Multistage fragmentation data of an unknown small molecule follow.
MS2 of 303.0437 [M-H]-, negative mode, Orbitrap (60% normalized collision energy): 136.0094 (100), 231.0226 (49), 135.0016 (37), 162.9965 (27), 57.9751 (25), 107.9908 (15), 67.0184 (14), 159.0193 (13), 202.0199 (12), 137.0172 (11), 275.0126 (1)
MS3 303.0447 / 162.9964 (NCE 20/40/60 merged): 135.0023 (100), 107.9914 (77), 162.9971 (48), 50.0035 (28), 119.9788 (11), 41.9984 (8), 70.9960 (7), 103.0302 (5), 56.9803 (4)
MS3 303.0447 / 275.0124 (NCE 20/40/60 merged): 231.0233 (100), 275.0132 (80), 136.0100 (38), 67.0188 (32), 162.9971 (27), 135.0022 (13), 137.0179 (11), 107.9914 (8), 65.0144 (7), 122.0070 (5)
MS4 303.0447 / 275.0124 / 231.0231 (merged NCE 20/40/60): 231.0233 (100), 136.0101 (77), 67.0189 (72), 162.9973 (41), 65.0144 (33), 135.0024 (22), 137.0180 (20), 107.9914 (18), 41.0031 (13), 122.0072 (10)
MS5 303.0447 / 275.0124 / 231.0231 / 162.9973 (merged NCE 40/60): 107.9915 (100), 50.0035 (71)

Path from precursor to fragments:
C14H11N2O4S-, minus C7H8O3 gives C7H3N2OS-
C14H11N2O4S-, minus C2H4 gives C12H7N2O4S-, minus CO2 gives C11H7N2O2S-, minus C4H4O gives C7H3N2OS-
Q: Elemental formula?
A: C14H12N2O4S
Q: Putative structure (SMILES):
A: CCOC(=O)c1sc(NC(=O)c2ccco2)c(C#N)c1C
